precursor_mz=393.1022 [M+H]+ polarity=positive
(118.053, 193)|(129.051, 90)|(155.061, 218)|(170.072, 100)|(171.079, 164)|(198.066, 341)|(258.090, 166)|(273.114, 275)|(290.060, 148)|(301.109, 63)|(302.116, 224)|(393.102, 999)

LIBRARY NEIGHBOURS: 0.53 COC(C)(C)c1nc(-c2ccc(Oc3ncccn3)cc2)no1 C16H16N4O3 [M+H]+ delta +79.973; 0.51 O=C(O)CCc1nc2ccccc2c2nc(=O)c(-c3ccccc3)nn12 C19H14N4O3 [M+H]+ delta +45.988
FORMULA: C20H16N4O3S
SMILES: CC(SCC(=O)O)c1nc2ccccc2c2nc(=O)c(-c3ccccc3)nn12
INSTRUMENT: Bruker timsTOF Pro 2
COLLISION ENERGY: 20/40/60 eV combined
CCS: 187.3
